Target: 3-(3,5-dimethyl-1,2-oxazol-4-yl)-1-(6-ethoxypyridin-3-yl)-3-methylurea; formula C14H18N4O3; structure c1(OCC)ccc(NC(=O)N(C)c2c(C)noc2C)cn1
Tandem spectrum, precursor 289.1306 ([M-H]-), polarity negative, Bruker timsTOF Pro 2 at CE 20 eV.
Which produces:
mz,intensity,formula
84.0453,30,C4H6NO-
219.0685,5,
248.1023,100,
CCS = 173.9
